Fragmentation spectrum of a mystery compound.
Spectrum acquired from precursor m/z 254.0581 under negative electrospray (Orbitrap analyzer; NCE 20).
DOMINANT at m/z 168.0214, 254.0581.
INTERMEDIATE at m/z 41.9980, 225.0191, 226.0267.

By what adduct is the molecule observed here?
[M-H]-
Formula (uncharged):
C12H14ClNO3
Deduced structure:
Cc1cc(Cl)ccc1C(=O)NC(C)CC(=O)O
